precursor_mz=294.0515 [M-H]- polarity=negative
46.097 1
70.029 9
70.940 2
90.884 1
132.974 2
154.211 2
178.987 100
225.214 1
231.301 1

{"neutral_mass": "295.0587", "formula": "C12H13ClF3NO2", "smiles": "CC(CCO)NC(=O)c1cc(Cl)cc(C(F)(F)F)c1", "instrument": "Bruker timsTOF Pro 2", "collision_energy": "40 eV", "ccs": "171.2"}
